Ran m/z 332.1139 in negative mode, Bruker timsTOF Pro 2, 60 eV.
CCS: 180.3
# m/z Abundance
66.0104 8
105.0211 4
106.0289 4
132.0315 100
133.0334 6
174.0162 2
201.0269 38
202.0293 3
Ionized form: [M-H]-
So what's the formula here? C16H14F3N5
Connectivity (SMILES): FC(F)(F)c1nc(NCc2ccc(C3CC3)cc2)c2nc[nH]c2n1
